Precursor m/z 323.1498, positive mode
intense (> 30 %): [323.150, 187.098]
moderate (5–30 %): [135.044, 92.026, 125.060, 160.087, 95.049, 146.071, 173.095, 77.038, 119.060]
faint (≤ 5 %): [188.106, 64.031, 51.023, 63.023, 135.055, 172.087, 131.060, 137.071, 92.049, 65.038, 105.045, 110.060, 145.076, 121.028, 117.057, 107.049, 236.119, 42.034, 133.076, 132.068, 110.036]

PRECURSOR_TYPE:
[M+H]+
Computed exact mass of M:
322.1430
Anyone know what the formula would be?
C18H18N4O2
Write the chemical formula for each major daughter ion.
187.098 C10H11N4+, 173.095 C10H11N3+, 160.087 C9H10N3+, 146.071 C8H8N3+, 135.044 C8H7O2+, 95.049 C6H7O+, 92.026 C6H4O+, 77.038 C6H5+
Please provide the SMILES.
c1c(OC)cccc1C(=O)NCc1ccnc(-c2cnn(C)c2)c1
Which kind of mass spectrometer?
Orbitrap ID-X, MSn scans merged into one pseudo-MS2
Collision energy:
stepped or merged NCE 20/40/60
